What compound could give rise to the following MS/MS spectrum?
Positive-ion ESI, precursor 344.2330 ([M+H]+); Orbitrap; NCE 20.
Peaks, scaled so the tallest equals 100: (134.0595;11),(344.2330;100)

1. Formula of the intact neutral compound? C20H29N3O2
2. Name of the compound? 2,6-dimethyl-3-[4-(4-methylpiperidine-1-carbonyl)piperidine-1-carbonyl]pyridine
3. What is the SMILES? n1c(C)ccc(C(=O)N2CCC(C(=O)N3CCC(C)CC3)CC2)c1C
